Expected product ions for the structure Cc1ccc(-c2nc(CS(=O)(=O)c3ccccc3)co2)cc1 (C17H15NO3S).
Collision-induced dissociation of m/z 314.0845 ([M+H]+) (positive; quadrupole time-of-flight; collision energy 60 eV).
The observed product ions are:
m/z (Th)	91.055	102.047	115.055	117.071	118.068	143.074	144.082
Abundance	57	3	100	78	27	6	14
assignment	C7H7+	-	-	-	-	C10H9N+	C10H10N+
